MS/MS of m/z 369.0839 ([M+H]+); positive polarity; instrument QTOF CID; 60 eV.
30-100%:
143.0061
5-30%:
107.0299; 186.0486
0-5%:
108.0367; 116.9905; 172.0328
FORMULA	C17H18ClFN2O2S
SMILES	O=S(=O)(c1ccccc1)N1CCN(Cc2c(F)cccc2Cl)CC1
